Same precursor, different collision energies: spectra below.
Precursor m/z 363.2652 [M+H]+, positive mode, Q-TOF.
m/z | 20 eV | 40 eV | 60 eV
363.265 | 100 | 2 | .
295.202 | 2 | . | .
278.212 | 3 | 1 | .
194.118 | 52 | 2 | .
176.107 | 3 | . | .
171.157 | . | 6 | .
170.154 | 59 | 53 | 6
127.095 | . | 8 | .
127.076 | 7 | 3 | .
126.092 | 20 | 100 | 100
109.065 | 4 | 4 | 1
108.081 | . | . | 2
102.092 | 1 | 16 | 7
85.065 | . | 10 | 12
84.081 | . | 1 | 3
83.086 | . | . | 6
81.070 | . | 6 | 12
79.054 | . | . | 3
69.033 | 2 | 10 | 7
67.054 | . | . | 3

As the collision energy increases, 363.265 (C21H35N2O3+) gives way to 126.092 (C7H12NO+) as the dominant ion.
1. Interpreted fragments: 194.118 C11H16NO2+, 170.154 C10H20NO+, 126.092 C7H12NO+, 102.092 C5H12NO+, 85.065 C5H9O+, 81.070 C6H9+, 69.033 C4H5O+
2. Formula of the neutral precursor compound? C21H34N2O3
3. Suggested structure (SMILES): C(=O)(NC1CCC(C(=O)N(CC2CCCO2)C2CCCC2)CC1)C1CC1
